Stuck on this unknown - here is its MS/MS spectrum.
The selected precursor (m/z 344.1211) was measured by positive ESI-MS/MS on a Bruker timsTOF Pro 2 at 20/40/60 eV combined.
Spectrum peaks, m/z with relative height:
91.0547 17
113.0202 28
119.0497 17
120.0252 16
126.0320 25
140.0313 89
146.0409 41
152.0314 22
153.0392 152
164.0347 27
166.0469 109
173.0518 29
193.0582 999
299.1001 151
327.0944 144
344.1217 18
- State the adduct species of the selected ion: [M+H]+
- So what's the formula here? C18H15F2N3O2
- What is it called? 2-(3-{[1-(2,4-difluorophenyl)-1H-pyrazol-3-yl]methoxy}phenyl)acetamide
- Which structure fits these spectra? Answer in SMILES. NC(=O)Cc1cccc(OCc2ccn(-c3ccc(F)cc3F)n2)c1
